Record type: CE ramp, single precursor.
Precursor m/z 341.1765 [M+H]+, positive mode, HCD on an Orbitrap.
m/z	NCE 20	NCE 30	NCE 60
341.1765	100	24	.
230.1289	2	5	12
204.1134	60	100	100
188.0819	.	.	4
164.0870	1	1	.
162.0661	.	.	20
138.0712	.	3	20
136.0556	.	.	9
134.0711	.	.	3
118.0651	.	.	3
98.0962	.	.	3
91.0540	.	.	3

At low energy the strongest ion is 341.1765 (C19H22FN4O+), but at high energy 204.1134 (C11H14N3O+) outgrows it.
{"formula": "C19H21FN4O", "smiles": "CC1CC(=O)c2cnc(N3CCN(c4ccc(F)cc4)CC3)nc2C1"}
